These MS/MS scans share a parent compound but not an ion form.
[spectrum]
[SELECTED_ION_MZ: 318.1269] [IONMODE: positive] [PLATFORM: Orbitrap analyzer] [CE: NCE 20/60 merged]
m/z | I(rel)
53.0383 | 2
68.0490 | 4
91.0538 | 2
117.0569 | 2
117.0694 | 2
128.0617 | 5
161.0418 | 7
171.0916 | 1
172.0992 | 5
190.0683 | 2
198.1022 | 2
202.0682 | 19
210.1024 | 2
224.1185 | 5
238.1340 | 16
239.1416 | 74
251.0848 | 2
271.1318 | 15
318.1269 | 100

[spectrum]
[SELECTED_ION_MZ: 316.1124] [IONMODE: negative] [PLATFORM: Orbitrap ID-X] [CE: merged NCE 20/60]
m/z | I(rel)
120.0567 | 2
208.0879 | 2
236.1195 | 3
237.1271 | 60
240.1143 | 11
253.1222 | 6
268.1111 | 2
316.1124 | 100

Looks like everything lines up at 317.1196 from 318.1269 as [M+H]+, 317.1197 from 316.1124 as [M-H]- neutral.
{"formula": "C16H19N3O2S", "fragments": "from the [M-H]- precursor, 237.1271 C15H15N3-; 236.1195 C15H14N3-", "smiles": "CCc1cc(Nc2ccc(S(C)(=O)=O)cc2)nc(C2CC2)n1"}
